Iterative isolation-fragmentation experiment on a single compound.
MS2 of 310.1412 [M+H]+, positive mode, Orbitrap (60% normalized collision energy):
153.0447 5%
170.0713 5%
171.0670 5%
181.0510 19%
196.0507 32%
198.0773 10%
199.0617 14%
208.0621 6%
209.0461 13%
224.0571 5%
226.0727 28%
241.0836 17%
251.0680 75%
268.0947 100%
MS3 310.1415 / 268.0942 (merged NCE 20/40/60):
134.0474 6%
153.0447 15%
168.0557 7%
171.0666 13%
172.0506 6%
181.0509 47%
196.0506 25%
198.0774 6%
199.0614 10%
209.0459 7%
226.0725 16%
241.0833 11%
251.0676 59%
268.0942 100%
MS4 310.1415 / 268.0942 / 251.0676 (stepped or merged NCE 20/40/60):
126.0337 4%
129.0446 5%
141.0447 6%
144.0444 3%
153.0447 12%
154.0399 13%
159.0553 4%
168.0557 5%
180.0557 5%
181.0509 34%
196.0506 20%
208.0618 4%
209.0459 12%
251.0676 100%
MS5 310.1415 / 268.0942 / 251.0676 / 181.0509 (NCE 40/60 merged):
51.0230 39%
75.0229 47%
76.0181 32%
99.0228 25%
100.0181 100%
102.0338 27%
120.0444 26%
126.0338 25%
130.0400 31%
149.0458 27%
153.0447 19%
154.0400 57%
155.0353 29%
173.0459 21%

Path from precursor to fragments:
C15H16N7O+, minus C3H6 gives C12H10N7O+, minus H3N gives C12H7N6O+
formula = C15H15N7O
class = Organoheterocyclic compounds > Benzoxazoles
smiles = Nc1nc2cc(-c3nn(C(C)C)c4ncnc(N)c34)ccc2o1
name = Sapanisertib
